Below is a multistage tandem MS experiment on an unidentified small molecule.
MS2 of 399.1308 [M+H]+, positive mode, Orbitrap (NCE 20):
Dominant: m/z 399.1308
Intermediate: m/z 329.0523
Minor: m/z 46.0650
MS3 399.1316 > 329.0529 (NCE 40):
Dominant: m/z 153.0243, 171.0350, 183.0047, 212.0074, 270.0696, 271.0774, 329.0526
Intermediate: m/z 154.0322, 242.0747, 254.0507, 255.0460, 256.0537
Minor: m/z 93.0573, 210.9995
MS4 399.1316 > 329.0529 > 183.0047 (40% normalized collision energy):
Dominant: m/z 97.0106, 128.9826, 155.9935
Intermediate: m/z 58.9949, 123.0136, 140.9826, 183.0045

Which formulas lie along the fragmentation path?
C20H23N4OS2+ -(C5H10)-> C15H13N4OS2+
FORMULA	C20H22N4OS2
SMILES	CCCCCSc1nnc2n(-c3ccccc3)c(=O)c3c(C)c(C)sc3n12
